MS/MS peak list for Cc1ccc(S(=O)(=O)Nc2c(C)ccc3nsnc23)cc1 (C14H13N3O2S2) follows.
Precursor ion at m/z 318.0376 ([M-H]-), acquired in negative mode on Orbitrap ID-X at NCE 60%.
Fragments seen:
172.0146(4), 171.0114(4), 155.0162(91), 150.9962(4), 107.0496(12), 91.0546(36), 63.9618(100) [O2S-]
